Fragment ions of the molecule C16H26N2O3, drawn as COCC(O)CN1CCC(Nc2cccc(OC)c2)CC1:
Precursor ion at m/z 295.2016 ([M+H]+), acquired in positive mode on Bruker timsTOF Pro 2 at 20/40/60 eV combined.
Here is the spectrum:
[172.1341,100] C9H18NO2+
[98.0971,72] C6H12N+
[295.2022,68] C16H27N2O3+
[70.0655,7] C4H8N+
[176.1074,6] C11H14NO+
[96.0819,3] C6H10N+
[84.0811,3] C5H10N+
[140.1077,3] C8H14NO+
Ion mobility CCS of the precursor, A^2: 175.6
